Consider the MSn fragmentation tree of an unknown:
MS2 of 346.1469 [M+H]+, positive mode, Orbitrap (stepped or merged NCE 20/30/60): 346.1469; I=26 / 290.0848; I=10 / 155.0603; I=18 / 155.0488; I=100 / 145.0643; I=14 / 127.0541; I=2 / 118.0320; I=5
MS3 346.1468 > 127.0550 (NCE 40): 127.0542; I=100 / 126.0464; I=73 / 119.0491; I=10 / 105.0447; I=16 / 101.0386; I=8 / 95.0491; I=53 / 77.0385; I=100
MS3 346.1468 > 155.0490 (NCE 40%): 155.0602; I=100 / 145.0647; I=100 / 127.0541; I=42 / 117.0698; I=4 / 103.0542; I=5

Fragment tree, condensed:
C19H24NO3S+ -(C9H17NO3S)-> C10H7+
C19H24NO3S+ -(C8H17NO2S)-> C11H7O+
- Formula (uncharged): C19H23NO3S
- Any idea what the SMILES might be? CC(C)(C)S(=O)(=O)C1CCN(C(=O)c2ccc3ccccc3c2)C1
